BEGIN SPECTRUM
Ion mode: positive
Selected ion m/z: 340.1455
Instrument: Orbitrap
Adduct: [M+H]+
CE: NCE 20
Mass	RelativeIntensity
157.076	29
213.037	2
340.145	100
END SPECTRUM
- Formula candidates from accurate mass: C19H18FN3O2 (-0.2 ppm), C10H20F2N7O2P (-0.6 ppm), C8H21ClF3N7O2 (-4.5 ppm); 27 CHNOPSFCl formulas within 5 ppm
- Which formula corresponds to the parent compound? C19H18FN3O2
- Main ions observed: 157.076 C10H9N2+
- SMILES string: O=C(NCc1ccco1)C1CCCN1c1ccnc2c(F)cccc12
- Name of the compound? 1-(8-fluoroquinolin-4-yl)-N-[(furan-2-yl)methyl]pyrrolidine-2-carboxamide
